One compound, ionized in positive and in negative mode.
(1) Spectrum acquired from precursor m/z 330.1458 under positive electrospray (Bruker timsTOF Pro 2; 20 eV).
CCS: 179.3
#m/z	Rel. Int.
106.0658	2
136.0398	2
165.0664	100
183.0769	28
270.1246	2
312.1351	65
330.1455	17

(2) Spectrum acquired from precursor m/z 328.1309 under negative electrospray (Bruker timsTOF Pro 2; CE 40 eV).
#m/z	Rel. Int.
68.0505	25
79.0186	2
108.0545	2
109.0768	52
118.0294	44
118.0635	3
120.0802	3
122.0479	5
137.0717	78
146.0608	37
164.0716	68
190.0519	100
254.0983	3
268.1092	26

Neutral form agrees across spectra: 329.1385 from 330.1458 as [M+H]+; 329.1382 from 328.1309 as [M-H]-.
1. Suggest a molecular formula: C17H19N3O4
2. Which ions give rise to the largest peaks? from the [M-H]- precursor, 190.0519 C10H8NO3-, 164.0716 C9H10NO2-, 137.0717 C7H9N2O-, 118.0294 C7H4NO-, 109.0768 C6H9N2-
3. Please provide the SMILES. Cc1nn(C)c(=O)c(C(=O)Nc2ccc(CCC(=O)O)cc2)c1C
